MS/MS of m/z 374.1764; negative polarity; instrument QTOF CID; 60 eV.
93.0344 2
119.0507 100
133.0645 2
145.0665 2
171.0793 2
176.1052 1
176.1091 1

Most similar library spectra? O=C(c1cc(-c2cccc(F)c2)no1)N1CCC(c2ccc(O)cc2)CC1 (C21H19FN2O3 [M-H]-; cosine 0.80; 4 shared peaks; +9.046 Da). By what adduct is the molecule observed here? [M-H]-. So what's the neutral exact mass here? 375.1834. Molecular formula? C24H25NO3. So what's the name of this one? 1-[4-(4-hydroxyphenyl)piperidin-1-yl]-3-(5-phenylfuran-2-yl)propan-1-one. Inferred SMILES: C(=O)(CCc1ccc(-c2ccccc2)o1)N1CCC(c2ccc(O)cc2)CC1.
